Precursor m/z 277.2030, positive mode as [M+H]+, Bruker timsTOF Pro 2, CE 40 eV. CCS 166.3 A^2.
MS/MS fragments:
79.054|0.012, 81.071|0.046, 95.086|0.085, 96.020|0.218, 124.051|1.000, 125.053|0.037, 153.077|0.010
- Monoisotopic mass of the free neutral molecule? 276.1950
- Identify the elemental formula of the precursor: C15H25N4O+
- Major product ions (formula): 124.051 C5H6N3O+, 96.020 C3H2N3O+, 95.086 C7H11+, 81.071 C6H9+
- Formula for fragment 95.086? C7H11+
- What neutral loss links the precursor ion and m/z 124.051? C10H19N
- Empirical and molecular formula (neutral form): C15H24N4O
- Degree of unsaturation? 6
- Detected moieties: amide; pyrrolidine
- Translate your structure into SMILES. CCn1ncc(C(=O)N2CCCC2C2CCCCC2)n1
